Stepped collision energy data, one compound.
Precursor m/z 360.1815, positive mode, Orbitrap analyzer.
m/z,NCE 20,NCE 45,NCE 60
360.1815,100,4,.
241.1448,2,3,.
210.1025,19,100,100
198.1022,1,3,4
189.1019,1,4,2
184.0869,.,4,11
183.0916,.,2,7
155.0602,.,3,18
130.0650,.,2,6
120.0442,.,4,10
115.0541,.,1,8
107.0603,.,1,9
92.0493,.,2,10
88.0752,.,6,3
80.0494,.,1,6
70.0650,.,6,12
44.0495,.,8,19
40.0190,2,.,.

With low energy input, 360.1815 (C21H22N5O+) is the prominent product ion; with high energy input, 210.1025 (C13H12N3+) is.
adduct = [M+H]+
fragments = 210.1025 C13H12N3+, 184.0869 C11H10N3+, 155.0602 C10H7N2+, 70.0650 C4H8N+, 44.0495 C2H6N+
formula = C21H21N5O
smiles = CN(C(=O)Cc1cccnc1)C1CN(c2ccc(-c3ccccc3)nn2)C1
